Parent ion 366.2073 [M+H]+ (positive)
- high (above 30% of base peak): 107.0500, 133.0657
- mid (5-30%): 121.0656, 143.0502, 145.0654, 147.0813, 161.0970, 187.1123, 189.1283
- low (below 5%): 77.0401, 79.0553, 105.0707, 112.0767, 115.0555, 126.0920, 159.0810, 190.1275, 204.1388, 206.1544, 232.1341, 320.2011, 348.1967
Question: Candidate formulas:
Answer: C18H30F3NOS (0.0 ppm), C23H27NO3 (+2.5 ppm), C15H28F5NO3 (+3.0 ppm), C15H31N3O5S (+4.3 ppm); 39 CHNOPSFCl formulas within 10 ppm
Question: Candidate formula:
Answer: C23H27NO3
Question: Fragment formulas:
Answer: 189.1283 C13H17O+, 187.1123 C13H15O+, 161.0970 C11H13O+, 147.0813 C10H11O+, 145.0654 C10H9O+, 143.0502 C10H7O+, 133.0657 C9H9O+, 107.0500 C7H7O+
Question: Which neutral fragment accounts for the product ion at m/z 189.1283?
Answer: C10H11NO2
Question: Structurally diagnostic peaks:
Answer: 107.0500 = hydroxybenzyl
Question: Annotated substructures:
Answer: amide; phenol; alcohol; benzene ring; piperidine
Question: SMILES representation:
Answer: C1c2ccccc2CC1(O)C(=O)N1CCC(CCc2ccc(O)cc2)CC1
Question: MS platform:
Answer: Bruker timsTOF Pro 2
Question: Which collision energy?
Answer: 40 eV
Question: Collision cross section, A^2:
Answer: 193.5
